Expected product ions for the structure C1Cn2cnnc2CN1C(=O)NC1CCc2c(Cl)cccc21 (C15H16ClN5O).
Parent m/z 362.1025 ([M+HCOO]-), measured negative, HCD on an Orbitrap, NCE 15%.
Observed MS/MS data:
* 44.998  0.12
* 123.067  0.38
* 316.096  1.00
